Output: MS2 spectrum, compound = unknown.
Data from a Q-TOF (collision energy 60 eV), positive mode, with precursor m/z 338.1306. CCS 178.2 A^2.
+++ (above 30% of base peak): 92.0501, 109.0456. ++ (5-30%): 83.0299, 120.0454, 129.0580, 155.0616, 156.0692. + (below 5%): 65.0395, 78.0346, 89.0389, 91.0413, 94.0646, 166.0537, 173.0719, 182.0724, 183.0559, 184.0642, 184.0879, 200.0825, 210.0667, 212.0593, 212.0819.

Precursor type [M+H]+; M(neutral) = 338.1306 - 1.0073 = 337.1233 Da.
Elemental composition C19H16FN3O2 (+2.0 ppm, RDBE 13), picked from 62 formulas within 10 ppm.
Explained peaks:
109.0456 C7H6F+, loss of C12H11N3O2; fluorobenzyl
94.0646 C6H8N+, loss of C13H9FN2O2
Candidate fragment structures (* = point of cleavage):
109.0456 *Cc1ccc(F)cc1
94.0646 *c1cccnc1C
Identified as N-{1-[(4-fluorophenyl)methyl]-2-oxo-1,2-dihydropyridin-3-yl}-2-methylpyridine-3-carboxamide (C19H16FN3O2); SMILES: Cc1ncccc1C(=O)Nc1cccn(Cc2ccc(F)cc2)c1=O
